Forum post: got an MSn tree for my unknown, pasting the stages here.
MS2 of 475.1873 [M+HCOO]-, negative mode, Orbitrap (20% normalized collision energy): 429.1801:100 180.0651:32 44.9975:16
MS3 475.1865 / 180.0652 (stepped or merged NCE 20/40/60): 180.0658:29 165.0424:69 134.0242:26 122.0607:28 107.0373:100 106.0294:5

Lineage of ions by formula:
C27H27N2O6-, minus C18H17NO3 gives C9H10NO3-
1. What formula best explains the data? C26H26N2O4
2. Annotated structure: COc1ccc(OCC(=O)NCC(c2ccc(OC)cc2)c2c[nH]c3ccccc23)cc1
